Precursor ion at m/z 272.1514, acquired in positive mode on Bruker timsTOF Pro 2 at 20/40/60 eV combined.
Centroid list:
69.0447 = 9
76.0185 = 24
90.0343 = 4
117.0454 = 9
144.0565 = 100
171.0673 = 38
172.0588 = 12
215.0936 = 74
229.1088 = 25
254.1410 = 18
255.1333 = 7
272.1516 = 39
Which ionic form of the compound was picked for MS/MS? [M+H]+. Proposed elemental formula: C14H17N5O. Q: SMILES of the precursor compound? CC1CNCCN1C(=O)c1cc(-n2cccn2)ccn1.
